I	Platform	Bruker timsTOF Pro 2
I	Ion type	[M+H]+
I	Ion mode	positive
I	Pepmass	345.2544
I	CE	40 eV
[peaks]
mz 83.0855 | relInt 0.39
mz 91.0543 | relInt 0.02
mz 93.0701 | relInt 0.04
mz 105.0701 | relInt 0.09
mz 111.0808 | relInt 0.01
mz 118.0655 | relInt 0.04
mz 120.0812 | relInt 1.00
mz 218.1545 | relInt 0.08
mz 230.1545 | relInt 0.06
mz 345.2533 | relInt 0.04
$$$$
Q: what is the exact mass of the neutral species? 344.2464
Parent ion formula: C21H33N2O2+
For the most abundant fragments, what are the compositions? 230.1545 C15H20NO+; 218.1545 C14H20NO+; 120.0812 C8H10N+; 118.0655 C8H8N+; 105.0701 C8H9+; 93.0701 C7H9+; 83.0855 C6H11+
Assign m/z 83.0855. C6H11+
What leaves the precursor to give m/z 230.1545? C6H13NO
Elemental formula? C21H32N2O2
Degree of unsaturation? 7
Substructure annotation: amide, tertiary amine, benzene ring, morpholine
Structural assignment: C(c1ccccc1CNC(=O)C1CCCCC1)N1CC(C)OC(C)C1
